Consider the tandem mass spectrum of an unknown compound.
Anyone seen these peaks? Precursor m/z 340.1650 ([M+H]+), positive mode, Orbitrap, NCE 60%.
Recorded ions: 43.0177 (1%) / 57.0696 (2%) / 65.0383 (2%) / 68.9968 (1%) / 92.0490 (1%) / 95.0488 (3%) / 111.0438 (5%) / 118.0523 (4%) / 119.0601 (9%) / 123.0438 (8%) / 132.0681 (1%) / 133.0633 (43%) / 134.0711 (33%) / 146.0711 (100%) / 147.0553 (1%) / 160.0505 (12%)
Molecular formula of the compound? C19H21N3O3. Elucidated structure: CCCCOc1cccc(OCC(=O)Nc2nc3ccccc3[nH]2)c1. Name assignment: N-(1H-benzimidazol-2-yl)-2-(3-butoxyphenoxy)acetamide.
